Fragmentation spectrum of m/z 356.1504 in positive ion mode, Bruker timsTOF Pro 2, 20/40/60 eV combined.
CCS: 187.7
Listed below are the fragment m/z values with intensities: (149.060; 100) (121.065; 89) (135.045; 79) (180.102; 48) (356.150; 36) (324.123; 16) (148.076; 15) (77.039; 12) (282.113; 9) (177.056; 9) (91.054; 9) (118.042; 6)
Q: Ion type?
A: [M+H]+
Q: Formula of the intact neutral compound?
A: C20H21NO5
Q: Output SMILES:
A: COC(=O)c1ccc(CN(C)C(=O)CCc2ccc3c(c2)OCO3)cc1
Q: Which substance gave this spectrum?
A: methyl 4-{[3-(1,3-dioxaindan-5-yl)-N-methylpropanamido]methyl}benzoate
